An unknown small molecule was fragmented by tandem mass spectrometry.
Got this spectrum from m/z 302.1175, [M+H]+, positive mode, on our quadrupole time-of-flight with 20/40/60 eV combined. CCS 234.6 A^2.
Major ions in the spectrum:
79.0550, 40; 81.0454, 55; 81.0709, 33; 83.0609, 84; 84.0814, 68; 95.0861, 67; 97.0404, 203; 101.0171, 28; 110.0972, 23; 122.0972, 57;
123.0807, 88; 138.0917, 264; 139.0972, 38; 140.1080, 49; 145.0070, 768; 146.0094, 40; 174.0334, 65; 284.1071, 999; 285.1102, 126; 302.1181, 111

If [M+H]+ is correct, the neutral compound is 302.1175 - 1.0073 = 301.1102 Da.
42 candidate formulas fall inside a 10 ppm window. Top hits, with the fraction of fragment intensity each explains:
C12H16F5NO2 +0.3 ppm, 78%
C10H13F2N7O2 +1.1 ppm, 67%
C12H19N3O4S +2.0 ppm, 92%
C10H21FNO6P +3.9 ppm, 67%
C13H12FN7O +4.9 ppm, 65%
The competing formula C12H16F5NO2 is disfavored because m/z 83.0609, explained by C12H19N3O4S as C4H7N2+, is not a subformula ion of it.
Of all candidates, C12H19N3O4S explains the product ions best (+2.0 ppm, RDBE 5).
Assigned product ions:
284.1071 C12H18N3O3S+, loss of water (H2O)
145.0070 C4H5N2O2S+, loss of C8H15NO2
138.0917 C8H12NO+, loss of C4H8N2O3S
123.0807 C8H11O+, loss of C4H9N3O3S
83.0609 C4H7N2+, loss of C8H13NO4S
Substructures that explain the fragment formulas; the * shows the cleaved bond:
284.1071 *C(=O)CCC1CCCCN1S(=O)(=O)c1ccnn1C
145.0070 *S(=O)(=O)c1ccnn1C
138.0917 *C(=O)CCC1CCCCN1*
83.0609 *c1ccnn1C
Structure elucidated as Cn1nccc1S(=O)(=O)N1CCCCC1CCC(=O)O; its formula is C12H19N3O4S.
